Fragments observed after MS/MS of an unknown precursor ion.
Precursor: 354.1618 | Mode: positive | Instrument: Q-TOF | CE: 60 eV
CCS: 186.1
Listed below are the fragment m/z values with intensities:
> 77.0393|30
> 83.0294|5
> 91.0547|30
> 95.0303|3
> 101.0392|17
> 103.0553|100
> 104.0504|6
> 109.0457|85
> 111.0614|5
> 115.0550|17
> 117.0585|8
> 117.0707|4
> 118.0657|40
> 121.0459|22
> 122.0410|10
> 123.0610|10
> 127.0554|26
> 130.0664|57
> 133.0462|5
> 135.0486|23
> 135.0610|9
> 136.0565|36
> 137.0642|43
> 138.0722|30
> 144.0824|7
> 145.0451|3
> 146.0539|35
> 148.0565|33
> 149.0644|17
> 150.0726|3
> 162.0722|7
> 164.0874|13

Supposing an [M+H]+ ion, M works out to 354.1618 - 1.0073 = 353.1545 Da.
Formula: C20H20FN3O2, +1.6 ppm, RDBE 12 (one of 56 candidates at 10 ppm).
Consistent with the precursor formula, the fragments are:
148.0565 C9H7FN+, loss of C11H14N2O2
146.0539 C10H7F+, loss of C10H14N3O2
138.0722 C8H9FN+, loss of C12H12N2O2
137.0642 C8H8FN+, loss of C12H13N2O2
136.0565 C8H7FN+, loss of C12H14N2O2
135.0486 C8H6FN+, loss of C12H15N2O2
127.0554 C7H8FO+, loss of C13H13N3O
109.0457 C7H6F+, loss of C13H15N3O2; fluorobenzyl
91.0547 C7H7+, loss of C13H14FN3O2; benzyl/tropylium
Hit: N-[1-(3-cyanophenyl)ethyl]-2-(3-fluorophenyl)morpholine-4-carboxamide, C20H20FN3O2, c1ccc(C#N)cc1C(C)NC(=O)N1CCOC(c2cccc(F)c2)C1
